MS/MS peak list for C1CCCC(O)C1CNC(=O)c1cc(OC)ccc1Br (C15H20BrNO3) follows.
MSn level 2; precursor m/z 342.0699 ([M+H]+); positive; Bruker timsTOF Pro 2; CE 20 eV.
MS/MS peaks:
strong (above 30% of base peak): 324.0596 / 212.9556
medium (5-30%): 342.0695 / 241.9826 / 229.9813
weak (below 5%): 95.0857
